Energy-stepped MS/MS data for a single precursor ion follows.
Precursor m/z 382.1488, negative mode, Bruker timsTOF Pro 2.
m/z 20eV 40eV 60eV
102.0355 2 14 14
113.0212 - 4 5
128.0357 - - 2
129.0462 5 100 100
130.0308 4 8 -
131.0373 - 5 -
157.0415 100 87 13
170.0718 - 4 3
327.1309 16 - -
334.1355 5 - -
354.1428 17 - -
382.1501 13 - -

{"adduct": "[M-H]-", "formula": "C20H19F2N5O", "smiles": "O=C(Cc1ccc(-n2cnnn2)cc1)N1CCC(c2cccc(F)c2F)CC1", "name": "1-[4-(2,3-difluorophenyl)piperidin-1-yl]-2-[4-(1H-1,2,3,4-tetrazol-1-yl)phenyl]ethan-1-one"}
